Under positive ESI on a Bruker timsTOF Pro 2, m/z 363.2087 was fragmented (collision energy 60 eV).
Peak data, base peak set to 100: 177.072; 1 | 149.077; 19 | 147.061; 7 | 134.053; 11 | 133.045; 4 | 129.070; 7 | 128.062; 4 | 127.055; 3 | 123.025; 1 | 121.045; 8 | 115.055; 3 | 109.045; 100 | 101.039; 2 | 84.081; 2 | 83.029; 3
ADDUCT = [M+H]+
NEUTRAL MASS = 362.2006
PRECURSOR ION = C20H28FN2O3+
DIAGNOSTIC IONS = 109.045 = fluorobenzyl
FORMULA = C20H27FN2O3
SMILES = c1cc(CC2(C(=O)NC3CCN(C(=O)CCOC)CC3)CC2)ccc1F
